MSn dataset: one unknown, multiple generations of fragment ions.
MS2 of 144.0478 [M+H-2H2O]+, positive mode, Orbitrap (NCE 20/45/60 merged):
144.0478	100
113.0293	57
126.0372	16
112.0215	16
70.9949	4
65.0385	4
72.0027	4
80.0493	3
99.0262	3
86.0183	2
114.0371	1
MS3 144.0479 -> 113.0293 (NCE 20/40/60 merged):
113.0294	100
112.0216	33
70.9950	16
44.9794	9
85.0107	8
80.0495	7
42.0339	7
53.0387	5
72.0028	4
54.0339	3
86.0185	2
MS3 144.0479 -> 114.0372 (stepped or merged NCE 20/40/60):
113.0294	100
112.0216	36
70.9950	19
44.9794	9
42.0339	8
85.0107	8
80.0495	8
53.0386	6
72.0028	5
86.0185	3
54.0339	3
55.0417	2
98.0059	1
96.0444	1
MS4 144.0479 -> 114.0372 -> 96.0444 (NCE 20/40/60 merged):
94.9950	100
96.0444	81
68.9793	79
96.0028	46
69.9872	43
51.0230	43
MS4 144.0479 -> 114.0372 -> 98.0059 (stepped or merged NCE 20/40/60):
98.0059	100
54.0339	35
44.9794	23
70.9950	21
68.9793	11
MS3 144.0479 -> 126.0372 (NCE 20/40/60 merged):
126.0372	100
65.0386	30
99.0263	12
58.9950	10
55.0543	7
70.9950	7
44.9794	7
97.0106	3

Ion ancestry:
C6H10NOS+ -(CH3O)-> C5H7NS+
C6H10NOS+ -(CH2O)-> C5H8NS+ -(CH4)-> C4H4NS+
C6H10NOS+ -(H2O)-> C6H8NS+
1. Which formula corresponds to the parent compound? C6H13NO3S
2. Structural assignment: NC(CSCCCO)C(=O)O
3. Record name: Fudosteine
